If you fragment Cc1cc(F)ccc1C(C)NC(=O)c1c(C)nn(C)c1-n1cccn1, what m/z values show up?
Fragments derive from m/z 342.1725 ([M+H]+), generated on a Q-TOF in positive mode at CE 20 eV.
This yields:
342.173: 11 (C18H21FN5O+), 206.104: 13 (C9H12N5O+), 189.078: 100 (C9H9N4O+), 137.077: 84 (C9H10F+)
